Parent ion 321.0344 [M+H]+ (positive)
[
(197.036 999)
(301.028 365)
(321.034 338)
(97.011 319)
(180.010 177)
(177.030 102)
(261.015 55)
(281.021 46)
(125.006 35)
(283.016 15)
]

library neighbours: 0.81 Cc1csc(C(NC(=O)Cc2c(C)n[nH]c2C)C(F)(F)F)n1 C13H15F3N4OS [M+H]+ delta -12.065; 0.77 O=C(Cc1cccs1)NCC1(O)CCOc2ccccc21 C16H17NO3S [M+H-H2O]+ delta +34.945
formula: C12H11F3N2OS2
fragments: 301.028 C12H11F2N2OS2+; 281.021 C12H10FN2OS2+; 261.015 C12H9N2OS2+; 197.036 C6H8F3N2S+; 180.010 C6H5F3NS+; 125.006 C6H5OS+; 97.011 C5H5S+
smiles: Cc1csc(C(NC(=O)Cc2cccs2)C(F)(F)F)n1
instrument: Bruker timsTOF Pro 2
collision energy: 20 eV
ccs: 161.2
